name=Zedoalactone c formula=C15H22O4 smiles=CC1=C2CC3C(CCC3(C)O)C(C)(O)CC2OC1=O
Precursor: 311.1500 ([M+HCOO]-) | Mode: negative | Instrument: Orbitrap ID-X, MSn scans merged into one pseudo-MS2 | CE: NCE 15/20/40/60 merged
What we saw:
44.9978:999[CHO2-] 199.0760:32[C13H11O2-] 213.0916:46[C14H13O2-] 214.0994:40[C14H14O2-] 229.1225:102[C15H17O2-] 247.1328:95[C15H19O3-] 265.1431:63[C15H21O4-] 311.1500:48
